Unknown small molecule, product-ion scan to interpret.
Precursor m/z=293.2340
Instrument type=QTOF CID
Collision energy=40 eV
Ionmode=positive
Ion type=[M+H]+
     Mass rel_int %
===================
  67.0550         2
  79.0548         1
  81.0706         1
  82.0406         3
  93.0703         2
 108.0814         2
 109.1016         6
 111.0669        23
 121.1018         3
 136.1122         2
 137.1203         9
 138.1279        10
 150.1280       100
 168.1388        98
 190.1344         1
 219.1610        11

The [M+H]+ assignment implies a neutral mass of 293.2340 - 1.0073 = 292.2267 Da.
Got 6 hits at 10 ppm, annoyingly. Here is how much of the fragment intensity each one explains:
C16H28N4O +1.4 ppm, 100%
C15H32O5 +6.0 ppm, 4%
C9H25FN10 +6.7 ppm, 87%
Most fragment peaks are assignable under C16H28N4O, so it is kept (+1.4 ppm, RDBE 5).
Here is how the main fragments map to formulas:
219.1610 C12H19N4+, loss of C4H10O
168.1388 C10H18NO+, loss of C6H11N3
150.1280 C10H16N+, loss of C6H13N3O
138.1279 C9H16N+, loss of C7H13N3O
111.0669 C4H7N4+, loss of C12H22O
These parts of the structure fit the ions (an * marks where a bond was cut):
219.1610 *n1ncnc1CN1CCC2(*)CCCCC2C1
168.1388 *CN1CCC2(O)CCCCC2C1
150.1280 *CN1CCC2(*)CCCCC2C1
138.1279 *N1CCC2(*)CCCCC2C1
Note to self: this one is n1cnn(C(C)(C)C)c1CN1CCC2(O)CCCCC2C1, C16H28N4O.
